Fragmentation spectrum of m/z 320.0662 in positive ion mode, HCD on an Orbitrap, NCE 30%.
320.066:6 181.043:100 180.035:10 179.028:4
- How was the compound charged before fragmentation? [M+H]+
- State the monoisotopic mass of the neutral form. 319.0591
- Which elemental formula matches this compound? C15H11F2N3OS
- Fragment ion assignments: 181.043 C8H9N2OS+; 180.035 C8H8N2OS+; 179.028 C8H7N2OS+
- Functional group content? benzene ring; thiophene; pyrimidine; aryl fluoride
- Deduced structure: Cc1sc2ncn(N=Cc3c(F)cccc3F)c(=O)c2c1C
